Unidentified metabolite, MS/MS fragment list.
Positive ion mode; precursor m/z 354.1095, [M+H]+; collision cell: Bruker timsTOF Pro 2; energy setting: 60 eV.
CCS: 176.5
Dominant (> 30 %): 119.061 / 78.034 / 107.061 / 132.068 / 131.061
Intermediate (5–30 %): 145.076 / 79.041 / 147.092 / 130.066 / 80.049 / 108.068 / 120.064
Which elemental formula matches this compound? C16H17F2N3O2S
Structure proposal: n1ccccc1N1CCC(NS(=O)(=O)c2cc(C)c(F)cc2F)C1
